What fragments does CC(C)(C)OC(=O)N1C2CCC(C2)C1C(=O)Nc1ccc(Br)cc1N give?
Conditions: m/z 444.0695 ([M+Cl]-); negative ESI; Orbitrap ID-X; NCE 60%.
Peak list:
(78.918, 737);(194.955, 172);(219.950, 134);(274.968, 318);(288.012, 140);(290.028, 999);(316.006, 158)
